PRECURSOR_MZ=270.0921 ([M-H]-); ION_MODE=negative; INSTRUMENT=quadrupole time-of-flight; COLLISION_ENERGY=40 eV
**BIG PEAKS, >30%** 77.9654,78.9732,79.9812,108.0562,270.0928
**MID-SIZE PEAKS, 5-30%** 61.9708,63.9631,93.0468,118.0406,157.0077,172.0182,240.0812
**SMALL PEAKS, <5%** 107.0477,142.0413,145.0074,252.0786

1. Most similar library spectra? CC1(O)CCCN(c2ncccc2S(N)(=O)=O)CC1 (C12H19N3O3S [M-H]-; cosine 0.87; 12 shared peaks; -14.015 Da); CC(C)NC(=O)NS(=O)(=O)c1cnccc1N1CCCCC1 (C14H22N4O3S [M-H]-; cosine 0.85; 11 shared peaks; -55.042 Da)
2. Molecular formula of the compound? C11H17N3O3S
3. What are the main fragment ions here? 79.9812 H2NO2S-, 78.9732 HNO2S-, 77.9654 NO2S-
4. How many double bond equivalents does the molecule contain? 5
5. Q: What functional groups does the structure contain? alcohol; sulfonamide; pyridine; piperidine
6. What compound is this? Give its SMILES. NS(=O)(=O)c1cccnc1N1CCCC(CO)C1
